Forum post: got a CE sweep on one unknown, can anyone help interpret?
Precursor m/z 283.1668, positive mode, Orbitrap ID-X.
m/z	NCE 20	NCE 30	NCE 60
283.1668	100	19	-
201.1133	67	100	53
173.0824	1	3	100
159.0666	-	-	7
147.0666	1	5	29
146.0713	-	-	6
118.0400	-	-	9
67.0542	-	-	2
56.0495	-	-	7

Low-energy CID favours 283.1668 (C15H19N6+), whereas high-energy CID favours 173.0824 (C9H9N4+).
{"adduct": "[M+H]+", "fragments": "201.1133 C11H13N4+; 173.0824 C9H9N4+; 147.0666 C7H7N4+", "formula": "C15H18N6", "smiles": "Cc1cnn(C2CCCN(c3ncnc4[nH]ccc34)C2)c1"}
